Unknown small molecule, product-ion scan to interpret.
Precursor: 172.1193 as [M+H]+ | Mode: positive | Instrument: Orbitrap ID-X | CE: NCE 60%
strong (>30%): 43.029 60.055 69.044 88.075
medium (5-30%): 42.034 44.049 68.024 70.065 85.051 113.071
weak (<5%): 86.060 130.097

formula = C6H13N5O
class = Organic nitrogen compounds > Organonitrogen compounds > Guanidines
smiles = N=C(N=C(N)N)N1CCOCC1
